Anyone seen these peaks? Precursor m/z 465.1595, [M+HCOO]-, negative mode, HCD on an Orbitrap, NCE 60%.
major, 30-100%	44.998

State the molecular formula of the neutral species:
C23H24N4O2S
Structure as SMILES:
Cc1ccccc1CN(c1ccc(C(C)C)cc1)S(=O)(=O)c1cccn2cnnc12
